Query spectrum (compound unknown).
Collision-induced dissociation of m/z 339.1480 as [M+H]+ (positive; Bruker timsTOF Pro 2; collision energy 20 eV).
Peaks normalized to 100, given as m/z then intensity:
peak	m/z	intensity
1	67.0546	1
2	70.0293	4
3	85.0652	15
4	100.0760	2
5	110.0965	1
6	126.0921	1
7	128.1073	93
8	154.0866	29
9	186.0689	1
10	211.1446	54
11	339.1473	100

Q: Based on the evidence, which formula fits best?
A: C17H23ClN2O3
Q: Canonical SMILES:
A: C1CC2(C1)CN(C(=O)NCC(C)Oc1ccc(Cl)cc1)CCO2
